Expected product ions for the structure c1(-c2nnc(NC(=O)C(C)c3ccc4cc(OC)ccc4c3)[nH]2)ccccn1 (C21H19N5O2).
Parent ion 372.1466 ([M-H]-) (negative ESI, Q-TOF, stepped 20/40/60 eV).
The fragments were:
160.0628(100) <C7H6N5->
372.1462(89) <C21H18N5O2->
186.0422(36) <C8H4N5O->
169.0660(22) <C12H9O->
170.0732(13)
CCS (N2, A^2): 204.8
